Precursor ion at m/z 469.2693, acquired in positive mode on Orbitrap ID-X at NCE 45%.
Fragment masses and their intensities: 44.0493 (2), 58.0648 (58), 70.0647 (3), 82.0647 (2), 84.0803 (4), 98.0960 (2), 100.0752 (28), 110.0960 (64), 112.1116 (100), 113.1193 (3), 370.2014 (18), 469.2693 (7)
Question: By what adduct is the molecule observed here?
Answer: [M+H]+
Question: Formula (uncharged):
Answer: C27H36N2O5
Question: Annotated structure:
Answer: c1(OCC2CCCN(C)C2)cc(-c2ccc(OC)c(OC)c2)cc2c1OCCN(C(=O)CC)C2
Question: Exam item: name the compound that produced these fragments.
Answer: I-CBP112
